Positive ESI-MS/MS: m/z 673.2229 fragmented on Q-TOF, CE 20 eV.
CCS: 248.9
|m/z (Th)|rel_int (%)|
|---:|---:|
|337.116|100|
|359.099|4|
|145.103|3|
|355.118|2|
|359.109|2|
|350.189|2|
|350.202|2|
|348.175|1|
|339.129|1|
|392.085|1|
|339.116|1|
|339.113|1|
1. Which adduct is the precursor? [2M+H]+
2. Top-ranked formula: C17H15F3N2O2
3. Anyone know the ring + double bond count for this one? 10
4. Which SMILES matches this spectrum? CNC(=O)Cc1ccc(NC(=O)c2ccc(C(F)(F)F)cc2)cc1
